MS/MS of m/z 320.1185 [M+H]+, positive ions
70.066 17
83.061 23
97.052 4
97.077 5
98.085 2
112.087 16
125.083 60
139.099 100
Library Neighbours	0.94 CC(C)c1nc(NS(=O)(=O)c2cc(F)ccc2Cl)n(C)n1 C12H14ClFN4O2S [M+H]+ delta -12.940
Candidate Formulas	C9H20F3N5S2 (0.0 ppm), C14H17N5O2S (+2.9 ppm), C10H17N5O7 (-4.9 ppm), C19H17N3S (-9.7 ppm); 55 CHNOPSFCl formulas within 10 ppm
Formula	C14H17N5O2S
Groups	nitrile; sulfonamide; benzene ring
Smiles	Cc1cc(C#N)ccc1S(=O)(=O)Nc1nc(C(C)C)nn1C
Name	4-cyano-2-methyl-N-[1-methyl-3-(propan-2-yl)-1H-1,2,4-triazol-5-yl]benzene-1-sulfonamide
Instrument	Bruker timsTOF Pro 2
Collision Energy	60 eV
Ccs	177.7
